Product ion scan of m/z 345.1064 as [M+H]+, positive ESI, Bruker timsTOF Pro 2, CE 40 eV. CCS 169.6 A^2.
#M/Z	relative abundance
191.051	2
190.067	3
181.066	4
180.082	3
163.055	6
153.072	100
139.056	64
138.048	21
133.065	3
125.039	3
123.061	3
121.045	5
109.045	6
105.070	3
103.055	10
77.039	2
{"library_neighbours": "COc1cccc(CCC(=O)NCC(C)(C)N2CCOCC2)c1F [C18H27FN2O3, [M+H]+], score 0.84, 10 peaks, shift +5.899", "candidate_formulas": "C15H15F3N2O4 (+2.1 ppm), C18H14F6 (-2.5 ppm), C9H18ClFN6O5 (-5.8 ppm), C8H12F4N8O3 (+6.6 ppm); 95 CHNOPSFCl formulas within 10 ppm", "formula": "C15H15F3N2O4", "smiles": "COc1cccc(CCC(=O)Nc2c(OC(F)F)noc2C)c1F", "name": "N-[3-(difluoromethoxy)-5-methyl-1,2-oxazol-4-yl]-3-(2-fluoro-3-methoxyphenyl)propanamide"}
